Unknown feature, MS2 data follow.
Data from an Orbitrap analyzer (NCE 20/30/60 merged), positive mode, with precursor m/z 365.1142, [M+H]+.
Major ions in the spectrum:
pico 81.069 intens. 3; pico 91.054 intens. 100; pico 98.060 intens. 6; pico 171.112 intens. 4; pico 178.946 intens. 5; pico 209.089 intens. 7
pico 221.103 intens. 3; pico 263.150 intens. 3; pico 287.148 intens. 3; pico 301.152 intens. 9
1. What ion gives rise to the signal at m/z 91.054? C7H7+
2. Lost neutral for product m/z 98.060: C10H12F3NO2S
3. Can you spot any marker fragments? 91.054 = benzyl/tropylium
4. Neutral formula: C15H19F3N2O3S
5. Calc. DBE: 6
6. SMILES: O=C(CCC(F)(F)F)N1CCN(S(=O)(=O)Cc2ccccc2)CC1
